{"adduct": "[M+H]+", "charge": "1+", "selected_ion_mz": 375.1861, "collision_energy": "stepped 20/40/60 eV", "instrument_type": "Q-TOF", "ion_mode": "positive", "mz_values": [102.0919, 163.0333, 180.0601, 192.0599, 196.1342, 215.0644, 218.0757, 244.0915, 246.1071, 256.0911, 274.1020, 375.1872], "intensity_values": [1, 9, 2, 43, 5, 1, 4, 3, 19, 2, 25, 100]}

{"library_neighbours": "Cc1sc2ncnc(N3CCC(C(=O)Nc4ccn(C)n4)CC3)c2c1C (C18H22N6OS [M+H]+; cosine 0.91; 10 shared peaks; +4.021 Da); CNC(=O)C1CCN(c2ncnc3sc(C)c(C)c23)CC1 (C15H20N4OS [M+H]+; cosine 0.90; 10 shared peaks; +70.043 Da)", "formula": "C19H26N4O2S", "groups": "amide, piperidine, morpholine, thiophene, pyrimidine", "smiles": "Cc1sc2ncnc(N3CCC(C(=O)N4CCOC(C)C4)CC3)c2c1C"}
